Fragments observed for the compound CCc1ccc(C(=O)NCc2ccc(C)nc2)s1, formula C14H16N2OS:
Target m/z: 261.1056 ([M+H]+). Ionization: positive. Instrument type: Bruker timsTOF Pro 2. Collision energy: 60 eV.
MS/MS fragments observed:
MAJOR, 30-100% | 77.039 [C6H5+]; 96.003 [C5H4S+]; 106.065 [C7H8N+]; 107.073 [C7H9N+]; 123.998 [C6H4OS+]; 139.022 [C7H7OS+]
MODERATE, 5-30% | 67.054; 69.987; 78.034 [C5H4N+]; 79.054; 92.050 [C6H6N+]; 93.058 [C6H7N+]; 94.065 [C6H8N+]; 94.995 [C5H3S+]; 111.027 [C6H7S+]; 121.076 [C7H9N2+]
